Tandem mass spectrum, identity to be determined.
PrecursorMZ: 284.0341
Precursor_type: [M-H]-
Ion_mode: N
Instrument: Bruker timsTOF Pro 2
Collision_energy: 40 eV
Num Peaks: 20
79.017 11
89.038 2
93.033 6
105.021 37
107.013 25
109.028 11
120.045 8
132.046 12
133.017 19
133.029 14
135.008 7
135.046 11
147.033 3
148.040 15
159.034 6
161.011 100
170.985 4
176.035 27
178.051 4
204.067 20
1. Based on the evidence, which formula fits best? C12H12ClNO5
2. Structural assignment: CC(NC(=O)c1cc(Cl)c2c(c1)OCCO2)C(=O)O
